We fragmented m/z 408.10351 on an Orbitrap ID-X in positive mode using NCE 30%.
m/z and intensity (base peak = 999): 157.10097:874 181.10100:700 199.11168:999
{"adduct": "[M+H]+", "formula": "C20H22ClNO4S", "smiles": "Cc1ccc2c(c1CCC(=O)O)CCC(NS(=O)(=O)c1ccc(Cl)cc1)C2", "name": "terutroban"}
